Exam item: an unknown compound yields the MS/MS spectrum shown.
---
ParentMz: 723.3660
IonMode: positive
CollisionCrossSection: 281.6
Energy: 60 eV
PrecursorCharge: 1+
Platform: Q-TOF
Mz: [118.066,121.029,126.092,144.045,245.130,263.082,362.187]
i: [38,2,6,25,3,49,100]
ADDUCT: [2M+H]+
FORMULA: C22H23N3O2
SMILES: CC1CCN(C(=O)c2ccc(NC(=O)c3cc4ccccn4c3)cc2)CC1
